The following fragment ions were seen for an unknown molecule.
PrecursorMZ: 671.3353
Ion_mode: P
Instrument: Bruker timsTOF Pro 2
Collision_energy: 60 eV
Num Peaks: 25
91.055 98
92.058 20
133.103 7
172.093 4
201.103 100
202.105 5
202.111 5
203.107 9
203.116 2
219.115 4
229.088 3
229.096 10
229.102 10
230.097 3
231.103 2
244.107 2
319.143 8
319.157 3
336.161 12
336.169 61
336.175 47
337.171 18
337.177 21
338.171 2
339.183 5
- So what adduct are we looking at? [2M+H]+
- What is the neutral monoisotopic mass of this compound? 335.1634
- Write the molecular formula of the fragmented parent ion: C40H43N6O4+
- Assign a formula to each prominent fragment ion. 336.169 C20H22N3O2+; 201.103 C12H13N2O+; 91.055 C7H7+
- Annotate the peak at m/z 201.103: C12H13N2O+
- Fingerprint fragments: 91.055 = benzyl/tropylium
- Molecular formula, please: C20H21N3O2
- Rings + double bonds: 12
- Detected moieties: amide; benzene ring; pyrimidine
- Which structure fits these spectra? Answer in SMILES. O=C(Cc1nc2ccc(C(C)C)cc2c(=O)[nH]1)NCc1ccccc1
